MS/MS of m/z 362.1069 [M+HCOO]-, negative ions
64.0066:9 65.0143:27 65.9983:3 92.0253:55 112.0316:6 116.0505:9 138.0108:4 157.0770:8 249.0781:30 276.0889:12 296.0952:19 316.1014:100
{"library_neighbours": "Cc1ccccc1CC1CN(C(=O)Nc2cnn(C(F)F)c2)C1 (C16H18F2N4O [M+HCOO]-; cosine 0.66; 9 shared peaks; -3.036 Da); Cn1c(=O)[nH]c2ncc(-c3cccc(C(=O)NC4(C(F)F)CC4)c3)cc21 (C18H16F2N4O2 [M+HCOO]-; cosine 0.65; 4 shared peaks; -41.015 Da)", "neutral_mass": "317.1088", "formula": "C15H13F2N5O", "fragments": "316.1014 C15H12F2N5O-; 296.0952 C15H11FN5O-; 249.0781 C14H9N4O-; 92.0253 C4H2N3-; 65.0143 C3HN2-", "name": "N-[1-(difluoromethyl)-1H-pyrazol-4-yl]-3-methyl-1-phenyl-1H-pyrazole-4-carboxamide", "smiles": "Cc1nn(-c2ccccc2)cc1C(=O)Nc1cnn(C(F)F)c1", "instrument": "Orbitrap ID-X, MSn scans merged into one pseudo-MS2", "collision_energy": "NCE 15/20/40/60 merged"}
